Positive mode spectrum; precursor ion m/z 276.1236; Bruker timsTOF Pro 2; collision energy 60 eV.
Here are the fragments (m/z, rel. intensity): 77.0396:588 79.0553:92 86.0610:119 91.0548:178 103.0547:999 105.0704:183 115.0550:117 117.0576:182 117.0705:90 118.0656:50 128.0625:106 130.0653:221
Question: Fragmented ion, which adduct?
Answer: [M+H]+
Question: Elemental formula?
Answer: C15H17NO4
Question: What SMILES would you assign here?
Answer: O=C(O)CC1COCCN1C(=O)C1Cc2ccccc21
